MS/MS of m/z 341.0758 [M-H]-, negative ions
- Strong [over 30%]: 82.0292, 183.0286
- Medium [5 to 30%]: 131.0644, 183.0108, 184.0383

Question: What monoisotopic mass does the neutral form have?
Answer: 342.0827
Question: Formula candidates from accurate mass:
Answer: C7H15ClF4N6O3 (+0.1 ppm), C13H16ClFN6S (+0.3 ppm), C15H13F3N2O4 (+1.0 ppm), C14H24Cl2O3S (+2.2 ppm); 103 CHNOPSFCl formulas within 10 ppm
Question: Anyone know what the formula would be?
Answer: C15H13F3N2O4
Question: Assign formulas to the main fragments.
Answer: 184.0383 C9H5F3N-; 82.0292 C4H4NO-
Question: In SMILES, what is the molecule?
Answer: Cc1onc(-c2ccc(C(F)(F)F)cc2)c1C(=O)OC(C)C(N)=O
Question: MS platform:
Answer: Bruker timsTOF Pro 2
Question: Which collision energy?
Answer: 60 eV
Question: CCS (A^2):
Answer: 194.9
